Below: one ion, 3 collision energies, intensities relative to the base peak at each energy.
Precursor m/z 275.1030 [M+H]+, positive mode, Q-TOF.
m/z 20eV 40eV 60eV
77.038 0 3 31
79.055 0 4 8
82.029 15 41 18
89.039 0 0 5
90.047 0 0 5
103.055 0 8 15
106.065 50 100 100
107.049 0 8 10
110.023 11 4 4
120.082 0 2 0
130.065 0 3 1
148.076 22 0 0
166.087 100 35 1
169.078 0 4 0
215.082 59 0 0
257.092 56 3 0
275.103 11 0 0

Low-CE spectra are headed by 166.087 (C9H12NO2+); high-CE spectra are headed by 106.065 (C7H8N+).
Fragments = 257.092 C14H13N2O3+; 215.082 C12H11N2O2+; 166.087 C9H12NO2+; 148.076 C9H10NO+; 110.023 C5H4NO2+; 106.065 C7H8N+; 103.055 C8H7+; 82.029 C4H4NO+
Formula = C14H14N2O4
Smiles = O=C(O)CCc1ccc(NC(=O)Cc2ccon2)cc1
